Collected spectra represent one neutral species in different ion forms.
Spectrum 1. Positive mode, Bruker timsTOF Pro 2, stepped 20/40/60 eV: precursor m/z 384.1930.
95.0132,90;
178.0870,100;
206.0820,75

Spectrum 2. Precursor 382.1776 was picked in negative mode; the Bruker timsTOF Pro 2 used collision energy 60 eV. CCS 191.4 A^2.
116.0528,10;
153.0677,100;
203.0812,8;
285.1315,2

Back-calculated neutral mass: 383.1857 from 384.1930 as [M+H]+, 383.1849 from 382.1776 as [M-H]-.
Q: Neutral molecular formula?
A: C21H25N3O4
Q: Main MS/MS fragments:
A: from the [M+H]+ precursor, 206.0820 C11H12NO3+; 178.0870 C10H12NO2+; 95.0132 C5H3O2+
Q: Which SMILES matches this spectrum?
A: CCNC(=O)c1cccc(CNC(=O)C2CCCCN2C(=O)c2ccco2)c1
